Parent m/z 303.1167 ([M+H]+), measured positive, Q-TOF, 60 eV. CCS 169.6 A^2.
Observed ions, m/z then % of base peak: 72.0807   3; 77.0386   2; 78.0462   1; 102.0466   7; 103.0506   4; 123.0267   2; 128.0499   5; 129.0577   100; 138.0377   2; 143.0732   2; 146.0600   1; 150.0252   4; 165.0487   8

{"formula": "C16H18N2O2S", "groups": "sulfonamide; benzene ring; pyridine; piperidine; pyrrolidine", "smiles": "CC1(C)C2CN(S(=O)(=O)c3cccc4ccncc34)CC21"}
